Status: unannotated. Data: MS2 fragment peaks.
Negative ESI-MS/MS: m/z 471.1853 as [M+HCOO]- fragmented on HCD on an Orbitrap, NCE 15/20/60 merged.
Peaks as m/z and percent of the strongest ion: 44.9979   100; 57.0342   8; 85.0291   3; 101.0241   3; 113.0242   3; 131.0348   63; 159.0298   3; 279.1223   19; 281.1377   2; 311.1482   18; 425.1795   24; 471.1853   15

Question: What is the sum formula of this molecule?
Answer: C21H30O9
Question: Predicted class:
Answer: Lipids and lipid-like molecules > Prenol lipids > Sesquiterpenoids
Question: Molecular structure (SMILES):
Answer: C=C(C(=O)OC1CC2(C)C(O)CCC(C=O)C2C(O)C1C(=C)C(=O)OC)C(O)CO
